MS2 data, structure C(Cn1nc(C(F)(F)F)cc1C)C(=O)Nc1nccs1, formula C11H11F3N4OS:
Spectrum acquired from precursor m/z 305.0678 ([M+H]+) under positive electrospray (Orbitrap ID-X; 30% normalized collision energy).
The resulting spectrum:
205.0586   104 = C8H8F3N2O+
155.0274   1000 = C6H7N2OS+
137.0170   42 = C6H5N2S+
113.0169   57 = C4H5N2S+
101.0169   237 = C3H5N2S+
55.0179   89 = C3H3O+
